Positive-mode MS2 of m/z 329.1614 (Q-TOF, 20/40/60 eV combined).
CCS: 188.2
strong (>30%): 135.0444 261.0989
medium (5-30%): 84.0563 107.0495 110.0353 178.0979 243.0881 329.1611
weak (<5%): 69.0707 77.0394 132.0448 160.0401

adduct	[M+H]+
precursor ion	C17H21N4O3+
diagnostic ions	77.0394 = phenyl
formula	C17H20N4O3
rdbe	10
groups	carboxylic acid; urea; benzene ring; pyrazole
smiles	CC(C1CC1)n1cc(NC(=O)NCc2ccc(C(=O)O)cc2)cn1
name	4-[({[1-(1-cyclopropylethyl)-1H-pyrazol-4-yl]carbamoyl}amino)methyl]benzoic acid
